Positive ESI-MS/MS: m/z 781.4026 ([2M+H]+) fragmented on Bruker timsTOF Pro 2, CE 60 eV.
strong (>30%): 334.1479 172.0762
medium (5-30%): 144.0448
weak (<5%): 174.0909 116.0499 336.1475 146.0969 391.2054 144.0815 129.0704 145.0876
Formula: C21H30N2O3S
Precursor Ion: C42H61N4O6S2+
Fragments: 334.1479 C18H24NO3S+, 174.0909 C11H12NO+, 172.0762 C11H10NO+, 144.0448 C9H6NO+, 116.0499 C8H6N+
Smiles: O=C(NC1CC1)c1ccc(CN(C2CC2)S(=O)(=O)CC2CCCCC2)cc1
